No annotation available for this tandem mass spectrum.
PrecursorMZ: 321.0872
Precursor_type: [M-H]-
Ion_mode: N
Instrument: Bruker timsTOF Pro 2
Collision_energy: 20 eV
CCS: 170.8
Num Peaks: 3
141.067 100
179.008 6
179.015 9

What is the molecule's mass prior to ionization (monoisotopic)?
322.0941
Give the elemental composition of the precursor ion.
C13H13F4N2O3-
Exercise: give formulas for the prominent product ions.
141.067 C6H9N2O2-
Peak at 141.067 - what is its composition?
C6H9N2O2-
Fragment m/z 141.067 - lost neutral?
C7H4F4O
Candidate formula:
C13H14F4N2O3
RDBE:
6
Present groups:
amide, benzene ring, aryl fluoride
Structure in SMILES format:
CC(C)C(NC(=O)c1c(F)cc(OC(F)F)cc1F)C(N)=O
